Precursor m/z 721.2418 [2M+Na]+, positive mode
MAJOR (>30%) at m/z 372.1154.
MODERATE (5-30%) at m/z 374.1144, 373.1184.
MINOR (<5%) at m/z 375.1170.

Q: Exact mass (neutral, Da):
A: 349.1260
Q: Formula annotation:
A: C17H20FN3O2S
Q: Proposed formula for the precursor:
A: C34H40F2N6NaO4S2+
Q: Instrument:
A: Bruker timsTOF Pro 2
Q: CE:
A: 20/40/60 eV combined
Q: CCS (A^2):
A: 272.5
